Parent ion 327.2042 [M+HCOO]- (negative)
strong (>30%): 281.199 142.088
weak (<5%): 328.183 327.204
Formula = C14H26N4O2
Rdbe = 4
Smiles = CC(C)Cn1cc(NC(=O)NC(CO)C(C)(C)C)cn1
Instrument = Bruker timsTOF Pro 2
Collision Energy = 20 eV
Ccs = 187.1
